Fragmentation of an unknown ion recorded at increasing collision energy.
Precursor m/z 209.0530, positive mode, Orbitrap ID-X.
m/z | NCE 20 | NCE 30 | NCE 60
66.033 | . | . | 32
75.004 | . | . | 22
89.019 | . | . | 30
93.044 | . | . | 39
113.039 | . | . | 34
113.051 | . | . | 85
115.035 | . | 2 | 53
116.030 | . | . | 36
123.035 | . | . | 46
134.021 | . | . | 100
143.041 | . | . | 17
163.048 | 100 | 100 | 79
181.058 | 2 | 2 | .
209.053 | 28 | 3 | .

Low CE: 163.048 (C6H6F3N2+) most intense. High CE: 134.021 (C5H3F3N+) most intense.
Q: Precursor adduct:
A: [M+H]+
Q: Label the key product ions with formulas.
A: 163.048 C6H6F3N2+; 143.041 C6H5F2N2+; 134.021 C5H3F3N+; 123.035 C6H4FN2+; 116.030 C5H4F2N+; 113.051 C5H6FN2+; 93.044 C5H5N2+; 66.033 C4H4N+
Q: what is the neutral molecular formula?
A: C7H7F3N2O2
Q: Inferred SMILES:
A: OC(=O)Cn1nc(C(F)(F)F)cc1C
